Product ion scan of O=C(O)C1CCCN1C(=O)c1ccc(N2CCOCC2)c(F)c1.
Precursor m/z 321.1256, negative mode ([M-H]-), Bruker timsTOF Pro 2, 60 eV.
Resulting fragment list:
mz | 66.035 | 75.025 | 90.036 | 91.020 | 104.051 | 116.051 | 130.067 | 132.046 | 139.020 | 142.066 | 160.077 | 176.039 | 180.083 | 183.059 | 199.087 | 247.090
RelativeIntensity | 4 | 27 | 19 | 100 | 12 | 54 | 67 | 8 | 15 | 8 | 37 | 11 | 35 | 5 | 4 | 21
assignment | C4H4N- | - | - | - | C7H6N- | C8H6N- | C9H8N- | C8H6NO- | - | C10H8N- | C10H10NO- | - | C10H11FNO- | C8H8FN2O2- | C12H11N2O- | C13H12FN2O2-
